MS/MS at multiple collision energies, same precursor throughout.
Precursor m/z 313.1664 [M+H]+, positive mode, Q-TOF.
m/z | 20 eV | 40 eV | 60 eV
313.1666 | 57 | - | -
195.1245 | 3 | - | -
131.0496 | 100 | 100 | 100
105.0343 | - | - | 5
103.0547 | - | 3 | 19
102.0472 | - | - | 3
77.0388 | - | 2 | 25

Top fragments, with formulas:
131.0496 C9H7O+, 103.0547 C8H7+, 77.0388 C6H5+
Formula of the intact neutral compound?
C17H20N4O2
Give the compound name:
4-[(1-benzofuran-2-yl)methyl]-2-(4-ethyl-4H-1,2,4-triazol-3-yl)morpholine
Which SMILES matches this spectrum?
CCn1cnnc1C1CN(Cc2cc3ccccc3o2)CCO1
